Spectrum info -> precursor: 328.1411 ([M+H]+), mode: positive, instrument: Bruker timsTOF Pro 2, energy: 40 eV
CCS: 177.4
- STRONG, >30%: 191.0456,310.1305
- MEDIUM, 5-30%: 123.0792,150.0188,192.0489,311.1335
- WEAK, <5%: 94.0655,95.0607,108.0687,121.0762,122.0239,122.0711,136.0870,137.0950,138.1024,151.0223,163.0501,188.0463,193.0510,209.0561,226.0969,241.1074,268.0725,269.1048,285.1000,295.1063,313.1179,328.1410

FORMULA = C16H17N5O3
SMILES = Cc1oc2ncn(C)c(=O)c2c1C(=O)Nc1ccc(N(C)C)nc1
